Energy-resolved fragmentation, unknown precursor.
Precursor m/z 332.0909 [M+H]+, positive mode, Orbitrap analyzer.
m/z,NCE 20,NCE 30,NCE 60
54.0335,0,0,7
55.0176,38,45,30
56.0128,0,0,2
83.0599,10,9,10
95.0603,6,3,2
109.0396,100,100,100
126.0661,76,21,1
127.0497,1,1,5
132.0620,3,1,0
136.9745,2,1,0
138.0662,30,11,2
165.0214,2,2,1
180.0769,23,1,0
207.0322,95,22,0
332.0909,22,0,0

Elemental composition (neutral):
C15H14ClN5O2
Putative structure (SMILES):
Cn1nccc1C(=O)NCCc1nc(-c2cccc(Cl)c2)no1
